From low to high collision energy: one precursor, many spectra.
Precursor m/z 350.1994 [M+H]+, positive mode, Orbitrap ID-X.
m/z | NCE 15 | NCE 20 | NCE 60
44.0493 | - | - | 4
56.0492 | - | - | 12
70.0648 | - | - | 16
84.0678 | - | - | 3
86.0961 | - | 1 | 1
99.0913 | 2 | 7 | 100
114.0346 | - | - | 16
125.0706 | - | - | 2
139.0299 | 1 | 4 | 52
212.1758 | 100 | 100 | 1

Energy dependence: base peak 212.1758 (C11H22N3O+) at low CE -> 99.0913 (C5H11N2+) at high CE.
Fragments: 212.1758 C11H22N3O+; 139.0299 C6H4FN2O+; 99.0913 C5H11N2+; 70.0648 C4H8N+; 56.0492 C3H6N+
Formula: C17H24FN5O2
Smiles: O=C(CN1CCN(C(=O)Nc2ccc(F)cn2)CC1)N1CCCCC1
